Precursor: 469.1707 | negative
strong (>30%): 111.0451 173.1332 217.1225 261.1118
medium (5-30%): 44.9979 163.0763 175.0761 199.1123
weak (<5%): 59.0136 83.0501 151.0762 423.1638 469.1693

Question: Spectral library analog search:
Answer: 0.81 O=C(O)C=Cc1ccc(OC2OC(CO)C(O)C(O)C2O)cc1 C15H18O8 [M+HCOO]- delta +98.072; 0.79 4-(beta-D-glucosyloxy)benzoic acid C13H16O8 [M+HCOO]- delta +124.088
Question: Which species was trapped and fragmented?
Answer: [M+HCOO]-
Question: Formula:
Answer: C21H28O9
Question: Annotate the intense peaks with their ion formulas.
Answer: 423.1638 C21H27O9-; 261.1118 C15H17O4-; 217.1225 C14H17O2-; 199.1123 C14H15O-; 173.1332 C13H17-; 111.0451 C6H7O2-; 83.0501 C5H7O-; 44.9979 CHO2-
Question: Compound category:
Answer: Prenol lipids / Terpene lactones
Question: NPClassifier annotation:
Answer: Terpenoids / Sesquiterpenoids / Germacrane sesquiterpenoids
Question: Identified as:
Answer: Ainsliaside B
Question: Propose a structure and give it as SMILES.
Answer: C=C1C(=O)OC2C=C(C)CCC=C(C(=O)OC3OC(CO)C(O)C(O)C3O)CCC12
Question: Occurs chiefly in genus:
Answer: Taraxacum
Question: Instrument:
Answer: Orbitrap ID-X, MSn scans merged into one pseudo-MS2
Question: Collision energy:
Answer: NCE 15/20/40/60 merged
